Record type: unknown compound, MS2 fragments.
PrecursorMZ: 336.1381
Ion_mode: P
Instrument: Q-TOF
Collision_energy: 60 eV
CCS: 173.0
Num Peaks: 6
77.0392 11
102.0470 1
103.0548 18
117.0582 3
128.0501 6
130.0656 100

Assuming [M+H]+, subtracting the adduct gives 336.1381 - 1.0073 = 335.1308 Da for the neutral.
Taking C16H21N3O3S from the 57 candidates at 10 ppm (+1.4 ppm error, RDBE 8).
So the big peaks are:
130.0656 C9H8N+, loss of C7H14N2O3S
128.0501 C9H6N+, loss of C7H16N2O3S
117.0582 C8H7N+, loss of C8H15N2O3S
77.0392 C6H5+, loss of C10H17N3O3S; phenyl
Fragmentation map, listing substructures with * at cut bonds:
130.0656 *Cn1ccc2ccccc21
128.0501 *Cn1ccc2ccccc21
117.0582 *n1ccc2ccccc21
We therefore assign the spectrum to CCS(=O)(=O)N1CCN(C(=O)Cn2ccc3ccccc32)CC1, a compound of formula C16H21N3O3S.
Alternative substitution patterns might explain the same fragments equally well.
